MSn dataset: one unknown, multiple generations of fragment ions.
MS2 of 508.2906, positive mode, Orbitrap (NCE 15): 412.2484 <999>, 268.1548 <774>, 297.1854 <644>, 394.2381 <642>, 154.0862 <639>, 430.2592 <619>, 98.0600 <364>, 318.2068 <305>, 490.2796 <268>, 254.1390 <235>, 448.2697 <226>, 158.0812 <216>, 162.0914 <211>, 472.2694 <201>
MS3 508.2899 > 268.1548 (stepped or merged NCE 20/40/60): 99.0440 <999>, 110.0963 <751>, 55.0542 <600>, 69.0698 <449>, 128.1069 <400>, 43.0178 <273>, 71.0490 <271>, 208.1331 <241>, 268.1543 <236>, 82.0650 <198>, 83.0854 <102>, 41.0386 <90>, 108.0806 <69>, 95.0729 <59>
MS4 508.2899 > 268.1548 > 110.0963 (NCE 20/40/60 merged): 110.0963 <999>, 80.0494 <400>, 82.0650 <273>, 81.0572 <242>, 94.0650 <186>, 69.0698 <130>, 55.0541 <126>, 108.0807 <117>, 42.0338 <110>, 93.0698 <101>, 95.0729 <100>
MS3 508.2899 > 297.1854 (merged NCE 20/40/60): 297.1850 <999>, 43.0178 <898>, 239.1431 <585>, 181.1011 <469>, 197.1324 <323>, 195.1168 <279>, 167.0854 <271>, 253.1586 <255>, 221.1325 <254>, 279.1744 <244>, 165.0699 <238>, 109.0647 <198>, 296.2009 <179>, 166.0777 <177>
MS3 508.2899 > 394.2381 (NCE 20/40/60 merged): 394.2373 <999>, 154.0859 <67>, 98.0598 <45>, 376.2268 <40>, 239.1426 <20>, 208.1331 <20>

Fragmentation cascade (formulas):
C27H42NO8+ -(C13H20O4)-> C14H22NO4+ -(C7H10O4)-> C7H12N+
C27H42NO8+ -(C7H17NO6)-> C20H25O2+
C27H42NO8+ -(C2H10O5)-> C25H32NO3+
What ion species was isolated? [M+H]+
Molecular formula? C27H41NO8
State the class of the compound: Lipids and lipid-like molecules > Fatty Acyls
Predicted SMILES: CC(=O)OC(C)C=CC(=O)NC1CC(C)C(CC=C(C)C=CC2OC(C)(O)CC3(CO3)C2O)OC1C
